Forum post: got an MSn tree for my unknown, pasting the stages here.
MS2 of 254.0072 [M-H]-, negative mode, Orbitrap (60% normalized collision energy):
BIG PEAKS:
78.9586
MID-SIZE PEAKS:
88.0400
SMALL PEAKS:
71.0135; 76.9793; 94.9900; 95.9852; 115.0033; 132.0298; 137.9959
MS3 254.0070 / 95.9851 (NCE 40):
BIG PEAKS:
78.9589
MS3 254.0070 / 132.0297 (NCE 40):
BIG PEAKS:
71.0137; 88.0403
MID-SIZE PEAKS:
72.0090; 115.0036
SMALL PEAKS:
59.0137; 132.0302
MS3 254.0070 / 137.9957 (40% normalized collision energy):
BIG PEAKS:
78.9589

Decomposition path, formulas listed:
C6H9NO8P-, minus C2H3O4P gives C4H6NO4-
C6H9NO8P-, minus C4H4O4 gives C2H5NO4P-
Question: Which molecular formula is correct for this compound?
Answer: C6H10NO8P
Question: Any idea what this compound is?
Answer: Sparfosic acid
Question: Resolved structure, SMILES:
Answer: O=C(O)CC(NC(=O)CP(=O)(O)O)C(=O)O
